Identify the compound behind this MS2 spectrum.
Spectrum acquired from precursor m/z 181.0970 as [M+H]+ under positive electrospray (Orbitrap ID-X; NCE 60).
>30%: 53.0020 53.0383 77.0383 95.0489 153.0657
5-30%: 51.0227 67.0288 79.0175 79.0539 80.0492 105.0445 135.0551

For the [M+H]+ case the neutral comes to 181.0970 - 1.0073 = 180.0897 Da.
There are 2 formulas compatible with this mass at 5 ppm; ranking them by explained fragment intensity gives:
C9H12N2O2 -0.9 ppm, 100%
C4H13ClN6 +3.9 ppm, 4%
Note: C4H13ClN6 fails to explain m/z 105.0445, but C9H12N2O2 accounts for it as C6H5N2+.
Fragment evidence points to C9H12N2O2; deviation -0.9 ppm, 5 rings plus double bonds.
So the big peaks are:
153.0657 C7H9N2O2+, loss of ethylene (C2H4)
135.0551 C7H7N2O+, loss of C2H6O
105.0445 C6H5N2+, loss of C3H8O2
80.0492 C5H6N+, loss of C4H7NO2
67.0288 C3H3N2+, loss of C6H10O2
Substructures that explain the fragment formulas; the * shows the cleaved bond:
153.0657 *n1nc(C2CC2)cc1C(=O)O
135.0551 *C(=O)c1cc(C2CC2)nn1*
105.0445 *c1cc(C2CC2)nn1*
Top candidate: 3-cyclopropyl-1-ethyl-1H-pyrazole-5-carboxylic acid, C9H12N2O2, SMILES CCn1nc(C2CC2)cc1C(=O)O
